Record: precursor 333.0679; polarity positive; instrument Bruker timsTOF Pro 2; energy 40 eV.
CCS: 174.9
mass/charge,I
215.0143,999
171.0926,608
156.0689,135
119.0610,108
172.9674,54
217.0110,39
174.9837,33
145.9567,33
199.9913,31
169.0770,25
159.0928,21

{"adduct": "[M+H]+", "formula": "C16H14Cl2N4", "smiles": "[nH]1c(C2CCCN2c2ncc(Cl)cc2Cl)nc2ccccc12"}
